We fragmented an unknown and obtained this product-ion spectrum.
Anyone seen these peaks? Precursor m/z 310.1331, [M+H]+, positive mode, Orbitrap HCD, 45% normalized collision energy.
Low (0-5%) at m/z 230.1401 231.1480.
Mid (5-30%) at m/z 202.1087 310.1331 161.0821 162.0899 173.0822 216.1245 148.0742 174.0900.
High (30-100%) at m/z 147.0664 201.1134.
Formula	C13H19N5O2S
Smiles	CN(C1CCN(c2ncnc3[nH]ccc23)CC1)S(C)(=O)=O
Name	N-methyl-N-(1-{7H-pyrrolo[2,3-d]pyrimidin-4-yl}piperidin-4-yl)methanesulfonamide
